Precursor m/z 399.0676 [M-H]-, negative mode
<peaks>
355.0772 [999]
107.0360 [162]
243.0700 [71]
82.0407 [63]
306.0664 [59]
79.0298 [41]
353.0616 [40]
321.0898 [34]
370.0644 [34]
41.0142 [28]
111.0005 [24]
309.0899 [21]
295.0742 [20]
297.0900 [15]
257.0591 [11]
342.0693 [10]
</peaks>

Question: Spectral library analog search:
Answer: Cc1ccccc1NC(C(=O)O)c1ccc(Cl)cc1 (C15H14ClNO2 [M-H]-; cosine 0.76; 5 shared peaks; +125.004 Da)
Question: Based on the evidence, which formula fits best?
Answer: C19H17ClN4O2S
Question: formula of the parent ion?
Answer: C19H16ClN4O2S-
Question: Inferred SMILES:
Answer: Cc1sc2c(c1C)C(c1ccc(Cl)cc1)=NC(CC(=O)O)c1nnc(C)n1-2
Question: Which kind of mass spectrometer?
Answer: Orbitrap ID-X, MSn scans merged into one pseudo-MS2
Question: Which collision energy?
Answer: stepped or merged NCE 15/20/40/60
